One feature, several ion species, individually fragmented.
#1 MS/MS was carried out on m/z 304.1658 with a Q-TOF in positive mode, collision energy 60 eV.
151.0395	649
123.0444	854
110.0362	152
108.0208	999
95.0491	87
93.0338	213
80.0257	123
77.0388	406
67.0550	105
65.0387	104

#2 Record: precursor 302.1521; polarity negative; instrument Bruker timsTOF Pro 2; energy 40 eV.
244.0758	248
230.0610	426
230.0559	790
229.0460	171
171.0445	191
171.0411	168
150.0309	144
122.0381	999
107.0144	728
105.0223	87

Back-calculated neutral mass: 303.1585 from 304.1658 as [M+H]+; 303.1594 from 302.1521 as [M-H]-.
Empirical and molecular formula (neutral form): C16H21N3O3
Peak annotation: from the [M+H]+ precursor, 151.0395 C8H7O3+, 123.0444 C7H7O2+, 108.0208 C4H2N3O+, 93.0338 C6H5O+, 77.0388 C6H5+
What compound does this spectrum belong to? 3-methoxy-N-(1-methyl-1H-pyrazol-4-yl)-4-(2-methylpropoxy)benzamide
Proposed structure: COc1cc(C(=O)Nc2cnn(C)c2)ccc1OCC(C)C
